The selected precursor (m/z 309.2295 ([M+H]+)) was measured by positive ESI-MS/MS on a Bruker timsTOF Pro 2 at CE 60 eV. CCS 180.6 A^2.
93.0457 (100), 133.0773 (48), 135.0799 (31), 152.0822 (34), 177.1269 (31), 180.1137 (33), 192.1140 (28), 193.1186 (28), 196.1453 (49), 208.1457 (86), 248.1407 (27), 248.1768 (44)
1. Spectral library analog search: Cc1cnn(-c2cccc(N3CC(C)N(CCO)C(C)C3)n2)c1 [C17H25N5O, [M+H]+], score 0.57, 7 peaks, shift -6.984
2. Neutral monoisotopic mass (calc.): 308.2212
3. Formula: C16H28N4O2
4. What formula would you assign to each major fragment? 248.1768 C14H22N3O+, 208.1457 C11H18N3O+, 196.1453 C10H18N3O+, 133.0773 C8H9N2+, 93.0457 C5H5N2+
5. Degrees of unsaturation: 5
6. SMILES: COCc1cc(N2CC(O)C(N(C)C)C2)nc(C(C)(C)C)n1
